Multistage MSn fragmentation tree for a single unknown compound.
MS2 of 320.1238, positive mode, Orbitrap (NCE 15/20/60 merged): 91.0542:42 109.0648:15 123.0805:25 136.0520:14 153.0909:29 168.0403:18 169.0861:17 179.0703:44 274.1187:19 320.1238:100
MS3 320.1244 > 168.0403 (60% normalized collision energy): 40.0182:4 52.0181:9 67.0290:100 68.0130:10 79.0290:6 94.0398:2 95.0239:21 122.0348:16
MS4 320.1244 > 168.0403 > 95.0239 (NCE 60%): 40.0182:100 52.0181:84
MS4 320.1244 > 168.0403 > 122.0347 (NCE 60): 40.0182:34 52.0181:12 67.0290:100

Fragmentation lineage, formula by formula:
C15H18N3O5+ -(C9H12O2)-> C6H6N3O3+ -(C2H3NO2)-> C4H3N2O+
C15H18N3O5+ -(C9H12O2)-> C6H6N3O3+ -(CH2O2)-> C5H4N3O+
1. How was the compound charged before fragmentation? [M+H]+
2. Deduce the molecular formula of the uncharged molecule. C15H17N3O5
3. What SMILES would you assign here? O=C(O)Cn1cc(NC(=O)c2cc(OC)c(C)c(OC)c2)cn1
